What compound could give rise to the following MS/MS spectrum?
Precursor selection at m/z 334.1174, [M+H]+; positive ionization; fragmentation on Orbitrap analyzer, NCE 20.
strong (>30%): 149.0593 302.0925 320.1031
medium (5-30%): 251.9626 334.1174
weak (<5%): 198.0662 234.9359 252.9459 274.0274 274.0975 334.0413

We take [M+H]+, so the intact neutral weighs 334.1174 - 1.0073 = 333.1101 Da.
Candidates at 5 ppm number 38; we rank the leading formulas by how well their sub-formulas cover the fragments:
C13H16N7O2P -0.6 ppm, 93%
C14H16ClN7O -1.1 ppm, 93%
C9H13F2N9O3 -2.5 ppm, 93%
C19H15N3O3 -3.7 ppm, 93%
Equal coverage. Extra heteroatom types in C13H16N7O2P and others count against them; C19H15N3O3 stands (-3.7 ppm, RDBE 14).
Which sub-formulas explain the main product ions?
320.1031 C18H14N3O3+, loss of CH2
302.0925 C18H12N3O2+, loss of methanol (CH4O)
149.0593 C9H9O2+, loss of C10H7N3O
Structure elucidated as COC(=O)c1ccc(Cn2c(-c3nnco3)cc3ccccc32)cc1; its formula is C19H15N3O3.
